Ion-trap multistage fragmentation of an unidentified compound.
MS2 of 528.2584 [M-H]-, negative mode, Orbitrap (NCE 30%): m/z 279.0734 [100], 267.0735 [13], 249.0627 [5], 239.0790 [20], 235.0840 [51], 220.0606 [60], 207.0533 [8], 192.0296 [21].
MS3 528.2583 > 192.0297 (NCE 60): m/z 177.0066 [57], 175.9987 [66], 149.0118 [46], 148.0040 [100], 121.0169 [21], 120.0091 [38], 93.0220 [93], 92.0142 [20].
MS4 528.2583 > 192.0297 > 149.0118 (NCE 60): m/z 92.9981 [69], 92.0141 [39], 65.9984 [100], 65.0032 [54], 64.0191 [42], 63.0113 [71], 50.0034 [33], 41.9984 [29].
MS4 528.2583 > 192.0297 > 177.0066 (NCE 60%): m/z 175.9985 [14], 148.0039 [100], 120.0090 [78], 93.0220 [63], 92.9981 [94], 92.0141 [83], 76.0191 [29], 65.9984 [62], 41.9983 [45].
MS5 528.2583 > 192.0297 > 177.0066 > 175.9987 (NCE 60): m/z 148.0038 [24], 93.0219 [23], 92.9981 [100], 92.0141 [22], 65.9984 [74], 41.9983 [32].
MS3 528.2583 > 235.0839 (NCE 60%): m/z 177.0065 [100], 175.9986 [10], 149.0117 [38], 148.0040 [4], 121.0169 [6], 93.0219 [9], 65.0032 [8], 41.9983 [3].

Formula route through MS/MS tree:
C29H38NO8- -(C20H32O4)-> C9H6NO4- -(C2H3O)-> C7H3NO3-
C29H38NO8- -(C20H32O4)-> C9H6NO4- -(CH3)-> C8H3NO4- -(H)-> C8H2NO4-
Question: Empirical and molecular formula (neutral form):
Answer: C29H39NO8
Question: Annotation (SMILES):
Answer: Oc1c2c(cc(OC)c1OCC=C(C)CCC=C(C)CCC=C(C)C)C(=O)N(C(CCC(=O)O)C(=O)O)C2
